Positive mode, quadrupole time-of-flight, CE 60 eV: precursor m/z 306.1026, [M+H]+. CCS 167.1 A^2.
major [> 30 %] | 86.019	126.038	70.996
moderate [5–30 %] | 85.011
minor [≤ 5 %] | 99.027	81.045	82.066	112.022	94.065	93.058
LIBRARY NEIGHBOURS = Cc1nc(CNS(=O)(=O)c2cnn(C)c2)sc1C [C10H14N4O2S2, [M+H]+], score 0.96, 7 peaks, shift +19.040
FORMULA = C13H15N5O2S
PRECURSOR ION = C13H16N5O2S+
GROUPS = imidazole, thiazole, pyrimidine
SMILES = O=c1n(C)c(=O)c2c(ncn2Cc2nc(C)c(C)s2)n1C
NAME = 7-[(4,5-dimethyl-1,3-thiazol-2-yl)methyl]-1,3-dimethyl-2,3,6,7-tetrahydro-1H-purine-2,6-dione
